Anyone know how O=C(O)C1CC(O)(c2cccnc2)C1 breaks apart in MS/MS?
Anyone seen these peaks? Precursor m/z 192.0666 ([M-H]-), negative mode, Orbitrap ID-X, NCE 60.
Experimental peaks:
# Large, > 30 %
69.0341 [C4H5O-], 71.0133 [C3H3O2-]
# Medium, 5–30 %
41.0029 [C2HO-], 44.9978 [CHO2-]
